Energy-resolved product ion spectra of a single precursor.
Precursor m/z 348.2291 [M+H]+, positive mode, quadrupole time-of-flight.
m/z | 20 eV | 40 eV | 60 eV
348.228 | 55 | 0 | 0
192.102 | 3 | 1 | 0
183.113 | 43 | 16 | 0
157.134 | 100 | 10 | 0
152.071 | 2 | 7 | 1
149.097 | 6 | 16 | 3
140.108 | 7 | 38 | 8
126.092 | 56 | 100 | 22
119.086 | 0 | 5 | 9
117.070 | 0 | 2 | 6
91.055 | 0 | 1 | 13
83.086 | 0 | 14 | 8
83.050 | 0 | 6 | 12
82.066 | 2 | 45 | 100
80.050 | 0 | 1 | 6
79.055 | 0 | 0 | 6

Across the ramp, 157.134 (C8H17N2O+) is the base peak at the low end and 82.066 (C5H8N+) at the high end.
1. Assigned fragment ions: 183.113 C9H15N2O2+; 157.134 C8H17N2O+; 149.097 C10H13O+; 140.108 C8H14NO+; 126.092 C7H12NO+; 91.055 C7H7+; 83.086 C6H11+; 83.050 C5H7O+
2. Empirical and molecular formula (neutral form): C19H29N3O3
3. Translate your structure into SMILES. CNC(=O)CC1CCN(C(=O)NCCc2cc(C)ccc2OC)CC1
